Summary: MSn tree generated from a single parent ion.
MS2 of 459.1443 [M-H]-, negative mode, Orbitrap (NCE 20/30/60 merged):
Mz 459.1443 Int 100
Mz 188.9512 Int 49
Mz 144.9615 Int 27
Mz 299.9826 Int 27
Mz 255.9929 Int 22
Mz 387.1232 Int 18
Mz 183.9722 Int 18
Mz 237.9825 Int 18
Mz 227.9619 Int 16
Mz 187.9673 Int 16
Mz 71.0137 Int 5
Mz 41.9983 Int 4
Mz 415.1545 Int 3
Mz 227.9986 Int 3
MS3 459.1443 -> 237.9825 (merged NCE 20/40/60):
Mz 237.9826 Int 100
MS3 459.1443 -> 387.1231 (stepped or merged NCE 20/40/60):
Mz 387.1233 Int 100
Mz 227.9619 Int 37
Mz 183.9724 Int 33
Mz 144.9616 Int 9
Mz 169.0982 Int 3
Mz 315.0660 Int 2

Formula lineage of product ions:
C21H29Cl2N2O5- -(C10H23NO4)-> C11H6Cl2NO-
C21H29Cl2N2O5- -(C3H4O2)-> C18H25Cl2N2O3-
- Molecular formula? C21H30Cl2N2O5
- What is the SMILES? CCCCCN(CCCOC)C(=O)C(CCC(=O)O)NC(=O)c1ccc(Cl)c(Cl)c1
- Best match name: Loxiglumide
